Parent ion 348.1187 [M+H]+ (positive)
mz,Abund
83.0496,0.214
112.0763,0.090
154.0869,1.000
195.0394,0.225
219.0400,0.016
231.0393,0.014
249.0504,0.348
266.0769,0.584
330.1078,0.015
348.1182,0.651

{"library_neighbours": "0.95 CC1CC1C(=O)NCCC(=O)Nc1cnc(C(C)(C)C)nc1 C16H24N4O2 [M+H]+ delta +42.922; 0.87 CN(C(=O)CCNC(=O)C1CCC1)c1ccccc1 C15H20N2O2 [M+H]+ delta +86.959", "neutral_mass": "347.1104", "formula": "C17H18FN3O2S", "smiles": "CC1CC1C(=O)NCCC(=O)Nc1scnc1-c1ccc(F)cc1", "name": "N-[4-(4-fluorophenyl)-1,3-thiazol-5-yl]-3-[(2-methylcyclopropyl)formamido]propanamide", "instrument": "Bruker timsTOF Pro 2", "collision_energy": "20 eV", "ccs": "177.9"}
